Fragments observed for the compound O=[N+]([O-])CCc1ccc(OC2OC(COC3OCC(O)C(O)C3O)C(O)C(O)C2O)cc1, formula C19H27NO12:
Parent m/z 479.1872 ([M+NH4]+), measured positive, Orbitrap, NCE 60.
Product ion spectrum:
127.039 67
115.039 91
109.028 53
97.028 404
87.044 43
85.028 685
81.033 61
73.028 999
71.049 30
71.012 70
69.033 471
61.028 200
57.033 682
55.018 27
45.033 182
43.018 37
